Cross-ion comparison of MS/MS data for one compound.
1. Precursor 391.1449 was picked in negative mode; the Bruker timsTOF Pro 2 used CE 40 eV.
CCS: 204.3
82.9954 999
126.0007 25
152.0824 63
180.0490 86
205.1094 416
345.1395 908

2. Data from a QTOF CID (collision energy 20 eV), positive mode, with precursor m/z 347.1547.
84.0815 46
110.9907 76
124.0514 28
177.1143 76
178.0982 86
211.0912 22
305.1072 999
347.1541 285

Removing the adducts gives 346.1467 from 391.1449 as [M+HCOO]-; 346.1474 from 347.1547 as [M+H]+.
formula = C17H22N4O2S
fragments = from the [M+H]+ precursor, 305.1072 C14H17N4O2S+; 178.0982 C9H12N3O+; 177.1143 C9H13N4+; 110.9907 C5H3OS+; 84.0815 C5H10N+
smiles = CC(C)n1nccc1C(=O)N1CCC(NC(=O)c2ccsc2)CC1
